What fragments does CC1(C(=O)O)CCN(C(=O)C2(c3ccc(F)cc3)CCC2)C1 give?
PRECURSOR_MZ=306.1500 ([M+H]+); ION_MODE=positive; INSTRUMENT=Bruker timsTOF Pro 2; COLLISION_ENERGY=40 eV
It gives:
84.0820 (3, C5H10N+), 101.0395 (7), 109.0458 (36, C7H6F+), 115.0554 (2), 121.0458 (100, C8H6F+), 129.0707 (6), 133.0455 (2, C9H6F+), 134.0530 (5, C9H7F+), 135.0613 (27, C9H8F+), 147.0612 (4, C10H8F+), 149.0771 (82, C10H10F+)
Collision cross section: 168.4
